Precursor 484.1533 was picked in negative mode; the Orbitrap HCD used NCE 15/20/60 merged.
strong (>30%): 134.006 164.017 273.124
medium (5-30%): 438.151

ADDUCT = [M+HCOO]-
NEUTRAL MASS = 439.1566
FORMULA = C23H25N3O4S
FRAGMENTS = 273.124 C15H17N2O3-, 164.017 C8H6NOS-, 134.006 C7H4NS-
RDBE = 13
SMILES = O=C(NC(Cc1ccccc1)C(=O)N1CCCC1)C(O)C(O)c1nc2ccccc2s1
